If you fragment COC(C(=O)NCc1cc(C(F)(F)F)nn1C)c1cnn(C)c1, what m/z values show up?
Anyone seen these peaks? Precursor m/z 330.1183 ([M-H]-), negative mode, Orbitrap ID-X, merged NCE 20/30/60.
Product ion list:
- S 30-100%: 330.1188
- M 5-30%: 41.9981 64.0062 68.9952 79.0297 121.0403 149.0327
- W 0-5%: 106.0167
